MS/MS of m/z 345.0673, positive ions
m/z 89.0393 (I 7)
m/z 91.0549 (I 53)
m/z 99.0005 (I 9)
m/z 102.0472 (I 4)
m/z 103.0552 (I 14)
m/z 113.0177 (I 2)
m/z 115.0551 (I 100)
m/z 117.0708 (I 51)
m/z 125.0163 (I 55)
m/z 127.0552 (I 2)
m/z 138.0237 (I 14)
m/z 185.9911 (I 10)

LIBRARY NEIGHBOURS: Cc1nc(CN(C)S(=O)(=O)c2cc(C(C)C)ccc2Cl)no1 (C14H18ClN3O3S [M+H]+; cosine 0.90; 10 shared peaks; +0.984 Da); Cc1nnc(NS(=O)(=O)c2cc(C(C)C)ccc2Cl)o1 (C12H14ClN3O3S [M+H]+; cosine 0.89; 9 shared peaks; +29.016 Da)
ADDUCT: [M+H]+
NEUTRAL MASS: 344.0598
CANDIDATE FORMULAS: C12H11ClF2N6O2 (0.0 ppm), C14H17ClN2O4S (+0.8 ppm), C17H13ClF4O (+2.7 ppm), C9H12ClF3N6O3 (-3.3 ppm), C15H18ClFN2S2 (+4.7 ppm); 122 CHNOPSFCl formulas within 10 ppm
FORMULA: C14H17ClN2O4S
FRAGMENTS: 117.0708 C9H9+; 115.0551 C9H7+; 91.0549 C7H7+
DIAGNOSTIC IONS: 91.0549 = benzyl/tropylium
RDBE: 7
GROUPS: imide, sulfonamide, benzene ring, aryl chloride
SMILES: c1(Cl)ccc(C(C)C)cc1S(=O)(=O)NC1CC(=O)N(C)C1=O
INSTRUMENT: Bruker timsTOF Pro 2
COLLISION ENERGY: 60 eV
CCS: 187.1
